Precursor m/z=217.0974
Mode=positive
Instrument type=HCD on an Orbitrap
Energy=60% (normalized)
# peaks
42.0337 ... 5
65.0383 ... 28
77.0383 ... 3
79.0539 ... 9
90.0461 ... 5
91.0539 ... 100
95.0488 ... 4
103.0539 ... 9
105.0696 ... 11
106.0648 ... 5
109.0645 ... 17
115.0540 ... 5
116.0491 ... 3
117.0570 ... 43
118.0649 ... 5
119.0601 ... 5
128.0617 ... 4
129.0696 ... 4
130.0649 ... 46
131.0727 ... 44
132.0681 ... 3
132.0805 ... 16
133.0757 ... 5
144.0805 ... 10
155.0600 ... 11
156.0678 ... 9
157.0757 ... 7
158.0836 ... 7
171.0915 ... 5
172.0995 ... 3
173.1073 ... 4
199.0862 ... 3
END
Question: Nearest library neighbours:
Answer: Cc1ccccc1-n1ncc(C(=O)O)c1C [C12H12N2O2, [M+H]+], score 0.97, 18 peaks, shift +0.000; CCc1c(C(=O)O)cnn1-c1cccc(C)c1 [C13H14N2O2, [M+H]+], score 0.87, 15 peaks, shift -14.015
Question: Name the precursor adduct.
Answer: [M+H]+
Question: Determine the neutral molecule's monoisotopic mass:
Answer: 216.0899
Question: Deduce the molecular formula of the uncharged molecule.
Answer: C12H12N2O2
Question: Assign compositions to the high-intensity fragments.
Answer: 171.0915 C11H11N2+; 158.0836 C10H10N2+; 157.0757 C10H9N2+; 156.0678 C10H8N2+; 155.0600 C10H7N2+; 91.0539 C7H7+; 90.0461 C7H6+; 79.0539 C6H7+
Question: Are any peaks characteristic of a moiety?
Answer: 77.0383 = phenyl
Question: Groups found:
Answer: carboxylic acid; benzene ring; pyrazole
Question: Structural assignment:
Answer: Cc1cccc(-n2ncc(C(=O)O)c2C)c1
